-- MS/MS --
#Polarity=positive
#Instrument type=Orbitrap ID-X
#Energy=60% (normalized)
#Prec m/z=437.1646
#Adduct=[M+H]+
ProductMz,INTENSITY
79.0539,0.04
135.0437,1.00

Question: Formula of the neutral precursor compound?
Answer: C23H24N4O3S
Question: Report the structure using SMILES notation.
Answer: O=C(Cc1csc(Nc2ccccc2)n1)N1CCN(Cc2ccc3c(c2)OCO3)CC1
